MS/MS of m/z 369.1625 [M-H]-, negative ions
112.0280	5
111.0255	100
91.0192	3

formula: C21H23FN2O3
name: 4-(4-fluorophenoxy)-N-[4-(pyrrolidine-1-carbonyl)phenyl]butanamide
smiles: O=C(CCCOc1ccc(F)cc1)Nc1ccc(C(=O)N2CCCC2)cc1
instrument: Bruker timsTOF Pro 2
collision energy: 40 eV
ccs: 199.7
